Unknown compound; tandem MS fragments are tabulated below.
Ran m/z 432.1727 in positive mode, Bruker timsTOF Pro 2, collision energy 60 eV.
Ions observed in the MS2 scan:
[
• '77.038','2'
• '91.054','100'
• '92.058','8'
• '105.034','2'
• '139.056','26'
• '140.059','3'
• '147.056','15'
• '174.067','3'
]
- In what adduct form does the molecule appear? [M+H]+
- Exact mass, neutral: 431.1645
- Looking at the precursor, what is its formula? C25H23FN3O3+
- How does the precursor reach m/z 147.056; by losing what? C17H16FNO2
- Which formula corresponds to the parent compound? C25H22FN3O3
- Count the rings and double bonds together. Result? 16
- Functional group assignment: amide; methoxy; benzene ring; pyrimidine; aryl fluoride
- Enter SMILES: Fc1cc(CC(=O)N(Cc2ccccc2)Cc2nc3ccccc3c(=O)[nH]2)ccc1OC
- Compound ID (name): N-benzyl-2-(3-fluoro-4-methoxyphenyl)-N-[(4-oxo-3,4-dihydroquinazolin-2-yl)methyl]acetamide
